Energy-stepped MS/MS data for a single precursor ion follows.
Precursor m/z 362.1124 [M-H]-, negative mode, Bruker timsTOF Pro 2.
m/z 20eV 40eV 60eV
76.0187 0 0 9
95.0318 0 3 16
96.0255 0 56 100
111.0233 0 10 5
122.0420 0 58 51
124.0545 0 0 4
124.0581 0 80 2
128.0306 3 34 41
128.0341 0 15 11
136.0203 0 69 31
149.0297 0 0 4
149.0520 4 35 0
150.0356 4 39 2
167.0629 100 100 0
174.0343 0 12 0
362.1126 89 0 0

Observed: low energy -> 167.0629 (C8H8FN2O-) base peak; high energy -> 96.0255 (C5H3FN-) base peak.
Question: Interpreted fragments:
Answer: 167.0629 C8H8FN2O-, 150.0356 C8H5FNO-, 149.0520 C8H6FN2-, 136.0203 C7H3FNO-, 128.0306 C6H4F2N-, 96.0255 C5H3FN-
Question: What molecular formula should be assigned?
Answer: C18H16F3N3O2
Question: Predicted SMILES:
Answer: O=C(CCc1cncc(F)c1)NC1CC(=O)N(c2c(F)cccc2F)C1
Question: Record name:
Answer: N-[1-(2,6-difluorophenyl)-5-oxopyrrolidin-3-yl]-3-(5-fluoropyridin-3-yl)propanamide
